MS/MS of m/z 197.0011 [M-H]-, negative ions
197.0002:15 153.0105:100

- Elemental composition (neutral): C9H7ClO3
- Compute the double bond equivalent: 6
- Canonical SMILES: O=C(O)C1Cc2cc(Cl)ccc2O1
- Instrument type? Orbitrap ID-X
- CE: NCE 20
